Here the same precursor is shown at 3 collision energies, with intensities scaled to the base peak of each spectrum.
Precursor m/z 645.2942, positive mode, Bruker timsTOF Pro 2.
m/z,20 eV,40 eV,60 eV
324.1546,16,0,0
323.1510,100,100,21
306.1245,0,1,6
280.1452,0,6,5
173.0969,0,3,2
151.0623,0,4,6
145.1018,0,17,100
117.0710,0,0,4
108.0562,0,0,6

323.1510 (C18H19N4O2+) is most intense at low collision energy but is overtaken by 145.1018 (C11H13+) at high collision energy.
- The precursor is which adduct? [2M+H]+
- Composition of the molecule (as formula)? C18H18N4O2
- Which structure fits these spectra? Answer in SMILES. c1(-c2cc(C(N)=O)c[nH]2)noc(C2CCc3ccccc3CC2)n1
